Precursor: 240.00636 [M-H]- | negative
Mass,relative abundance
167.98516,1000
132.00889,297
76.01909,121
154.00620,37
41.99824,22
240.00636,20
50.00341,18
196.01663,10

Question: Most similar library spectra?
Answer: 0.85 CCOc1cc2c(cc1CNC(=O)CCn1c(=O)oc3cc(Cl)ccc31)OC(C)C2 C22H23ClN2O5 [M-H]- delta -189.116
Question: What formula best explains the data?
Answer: C10H8ClNO4
Question: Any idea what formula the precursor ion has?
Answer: C10H7ClNO4-
Question: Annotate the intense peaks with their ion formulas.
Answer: 167.98516 C7H3ClNO2-; 154.00620 C7H5ClNO-; 132.00889 C7H2NO2-
Question: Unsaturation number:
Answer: 7
Question: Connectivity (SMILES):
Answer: O=C(O)CCn1c(=O)oc2cc(Cl)ccc21
Question: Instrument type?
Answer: Orbitrap ID-X, MSn scans merged into one pseudo-MS2
Question: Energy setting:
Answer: merged NCE 15/20/40/60
